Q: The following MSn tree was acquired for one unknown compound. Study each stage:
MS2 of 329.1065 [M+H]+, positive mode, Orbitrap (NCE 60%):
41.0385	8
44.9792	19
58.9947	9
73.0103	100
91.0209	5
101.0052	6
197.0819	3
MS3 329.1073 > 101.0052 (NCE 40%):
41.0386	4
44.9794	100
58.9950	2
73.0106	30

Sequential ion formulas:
C16H17N4O2S+ -(C12H12N4O)-> C4H5OS+
Formula	C16H16N4O2S
Name	methyl 3-({3-phenyl-[1,2,4]triazolo[4,3-b]pyridazin-6-yl}sulfanyl)butanoate
Smiles	COC(=O)CC(C)Sc1ccc2nnc(-c3ccccc3)n2n1
